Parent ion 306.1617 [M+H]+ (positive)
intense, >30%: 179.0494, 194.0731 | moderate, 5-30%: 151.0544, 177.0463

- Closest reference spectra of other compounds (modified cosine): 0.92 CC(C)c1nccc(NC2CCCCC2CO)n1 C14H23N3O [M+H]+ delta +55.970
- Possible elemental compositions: C16H20FN3O2 (+1.5 ppm), C11H20F5N3O (+5.8 ppm), C13H24FN3O2S (-9.5 ppm); 20 CHNOPSFCl formulas within 10 ppm
- Molecular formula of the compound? C16H20FN3O2
- Resolved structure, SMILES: CCCC1(Nc2ncnc3c(F)c(OC)ccc23)CCOC1
- Name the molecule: 8-fluoro-7-methoxy-N-(3-propyloxolan-3-yl)quinazolin-4-amine
- MS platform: Bruker timsTOF Pro 2
- CE: 40 eV
- CCS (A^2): 172.3
